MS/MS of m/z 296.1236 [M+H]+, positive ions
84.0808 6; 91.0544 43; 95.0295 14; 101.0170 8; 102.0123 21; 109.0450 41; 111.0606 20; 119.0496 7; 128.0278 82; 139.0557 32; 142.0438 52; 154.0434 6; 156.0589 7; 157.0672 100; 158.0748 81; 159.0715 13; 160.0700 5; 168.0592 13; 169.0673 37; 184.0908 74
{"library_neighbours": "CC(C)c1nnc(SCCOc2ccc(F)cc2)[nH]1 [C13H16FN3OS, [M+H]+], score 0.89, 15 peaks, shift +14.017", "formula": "C14H18FN3OS", "fragments": "184.0908 C8H14N3S+, 158.0748 C6H12N3S+, 142.0438 C5H8N3S+, 139.0557 C8H8FO+, 128.0278 C4H6N3S+, 109.0450 C7H6F+, 102.0123 C2H4N3S+, 91.0544 C7H7+", "diagnostic_ions": "109.0450 = fluorobenzyl", "smiles": "CC(C)(C)c1nnc(SCCOc2ccccc2F)[nH]1", "instrument": "Bruker timsTOF Pro 2", "collision_energy": "40 eV", "ccs": "166.3"}
